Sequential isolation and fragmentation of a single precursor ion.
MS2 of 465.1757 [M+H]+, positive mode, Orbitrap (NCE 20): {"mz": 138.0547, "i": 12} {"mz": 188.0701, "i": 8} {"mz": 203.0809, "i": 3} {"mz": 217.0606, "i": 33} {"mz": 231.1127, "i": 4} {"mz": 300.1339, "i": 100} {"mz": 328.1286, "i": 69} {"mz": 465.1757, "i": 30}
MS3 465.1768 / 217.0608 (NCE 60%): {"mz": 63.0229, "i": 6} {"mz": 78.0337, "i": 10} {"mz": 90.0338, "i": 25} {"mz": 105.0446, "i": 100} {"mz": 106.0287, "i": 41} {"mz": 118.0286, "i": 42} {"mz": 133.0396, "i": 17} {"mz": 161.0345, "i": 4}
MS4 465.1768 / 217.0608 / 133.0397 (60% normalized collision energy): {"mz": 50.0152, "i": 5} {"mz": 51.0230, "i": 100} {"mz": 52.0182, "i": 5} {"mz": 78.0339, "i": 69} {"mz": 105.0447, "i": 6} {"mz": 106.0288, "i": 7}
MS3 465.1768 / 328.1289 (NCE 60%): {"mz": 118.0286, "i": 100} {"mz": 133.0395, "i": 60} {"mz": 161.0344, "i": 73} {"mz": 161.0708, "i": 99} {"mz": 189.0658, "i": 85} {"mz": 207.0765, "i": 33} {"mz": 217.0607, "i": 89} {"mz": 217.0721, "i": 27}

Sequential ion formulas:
C24H25N4O6+, minus C13H16N2O3 gives C11H9N2O3+, minus C4H4O2 gives C7H5N2O+
C24H25N4O6+, minus C7H7NO2 gives C17H18N3O4+
1. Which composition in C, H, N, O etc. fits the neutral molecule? C24H24N4O6
2. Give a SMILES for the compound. CCn1c(=O)[nH]c2cc(C(=O)N3CCC(C(=O)Nc4ccc5c(c4)OCO5)CC3)ccc2c1=O
